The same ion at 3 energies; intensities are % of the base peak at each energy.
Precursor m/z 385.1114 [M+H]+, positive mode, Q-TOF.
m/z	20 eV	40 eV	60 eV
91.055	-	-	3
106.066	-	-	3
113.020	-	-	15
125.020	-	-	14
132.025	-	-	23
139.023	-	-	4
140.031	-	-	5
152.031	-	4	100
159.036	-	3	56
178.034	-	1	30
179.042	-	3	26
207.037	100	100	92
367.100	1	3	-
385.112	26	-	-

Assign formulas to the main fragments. 207.037 C10H5F2N2O+; 179.042 C9H5F2N2+; 178.034 C9H4F2N2+; 159.036 C9H4FN2+; 113.020 C6H3F2+. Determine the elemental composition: C19H14F2N4O3. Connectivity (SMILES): CC1Oc2ccc(NC(=O)c3ccn(-c4ccc(F)cc4F)n3)cc2NC1=O.
